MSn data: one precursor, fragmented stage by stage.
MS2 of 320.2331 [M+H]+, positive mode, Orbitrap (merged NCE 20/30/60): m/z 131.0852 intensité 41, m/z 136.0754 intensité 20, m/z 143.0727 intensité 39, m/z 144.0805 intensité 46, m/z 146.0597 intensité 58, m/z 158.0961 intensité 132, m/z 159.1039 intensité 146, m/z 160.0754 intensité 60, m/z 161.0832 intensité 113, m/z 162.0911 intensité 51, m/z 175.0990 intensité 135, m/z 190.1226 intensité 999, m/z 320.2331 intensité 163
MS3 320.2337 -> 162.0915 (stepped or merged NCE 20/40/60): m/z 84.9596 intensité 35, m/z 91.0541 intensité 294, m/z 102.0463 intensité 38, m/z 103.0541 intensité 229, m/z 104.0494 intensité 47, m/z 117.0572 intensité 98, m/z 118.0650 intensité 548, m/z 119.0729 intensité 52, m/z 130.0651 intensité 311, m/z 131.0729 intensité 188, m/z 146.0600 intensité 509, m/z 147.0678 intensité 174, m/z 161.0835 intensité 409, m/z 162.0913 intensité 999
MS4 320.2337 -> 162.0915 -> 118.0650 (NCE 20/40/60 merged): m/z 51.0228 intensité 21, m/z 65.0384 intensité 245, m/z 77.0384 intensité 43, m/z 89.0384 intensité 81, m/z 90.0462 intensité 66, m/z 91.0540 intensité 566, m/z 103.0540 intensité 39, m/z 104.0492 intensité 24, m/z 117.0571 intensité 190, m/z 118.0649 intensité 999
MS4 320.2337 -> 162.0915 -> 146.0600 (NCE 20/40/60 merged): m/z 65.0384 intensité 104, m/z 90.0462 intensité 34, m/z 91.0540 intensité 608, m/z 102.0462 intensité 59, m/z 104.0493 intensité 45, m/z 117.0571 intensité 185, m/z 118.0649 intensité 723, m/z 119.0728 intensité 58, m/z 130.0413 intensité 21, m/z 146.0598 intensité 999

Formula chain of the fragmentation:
C18H30N3O2+ -(C8H18N2O)-> C10H12NO+ -(C2H4O)-> C8H8N+
C18H30N3O2+ -(C8H18N2O)-> C10H12NO+ -(CH4)-> C9H8NO+
FORMULA: C18H29N3O2
SMILES: COc1c(N)ccc2c1CCCC(N1CCN(CCO)CC1)C2
